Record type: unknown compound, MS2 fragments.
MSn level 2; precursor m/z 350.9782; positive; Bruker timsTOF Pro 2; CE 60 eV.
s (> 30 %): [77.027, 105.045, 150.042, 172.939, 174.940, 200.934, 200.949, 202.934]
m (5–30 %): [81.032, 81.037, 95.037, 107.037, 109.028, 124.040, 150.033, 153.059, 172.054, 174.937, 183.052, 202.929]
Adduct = [M+H]+
Precursor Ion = C14H9BrFN2O3+
Formula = C14H8BrFN2O3
Groups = amide, benzene ring, aryl fluoride, aryl bromide
Smiles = c1cc(NC(=O)c2cc(F)cc(Br)c2)cc2[nH]c(=O)oc12
